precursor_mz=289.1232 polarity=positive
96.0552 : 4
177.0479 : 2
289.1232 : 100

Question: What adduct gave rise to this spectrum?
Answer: [M+H]+
Question: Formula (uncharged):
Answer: C13H16N6S
Question: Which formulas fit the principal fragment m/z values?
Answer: 96.0552 C4H6N3+
Question: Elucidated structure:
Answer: CCc1cc2c(NCc3cnn(C)n3)nc(C)nc2s1
Question: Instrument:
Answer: Orbitrap ID-X
Question: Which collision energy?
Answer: NCE 20
